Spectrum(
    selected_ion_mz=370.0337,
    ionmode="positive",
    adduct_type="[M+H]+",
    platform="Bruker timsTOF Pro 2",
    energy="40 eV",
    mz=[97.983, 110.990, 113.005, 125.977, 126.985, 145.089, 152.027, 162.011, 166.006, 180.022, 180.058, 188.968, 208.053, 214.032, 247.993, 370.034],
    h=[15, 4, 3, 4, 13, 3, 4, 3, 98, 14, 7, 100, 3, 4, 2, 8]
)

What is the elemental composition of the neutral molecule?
C16H16ClNO3S2
Identify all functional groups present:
amide, sulfone, benzene ring, thiophene, aryl chloride
Compound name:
7-chloro-1-(5-methanesulfonylthiophene-2-carbonyl)-2,3,4,5-tetrahydro-1H-1-benzazepine
Predicted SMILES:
CS(=O)(=O)c1ccc(C(=O)N2CCCCc3cc(Cl)ccc32)s1
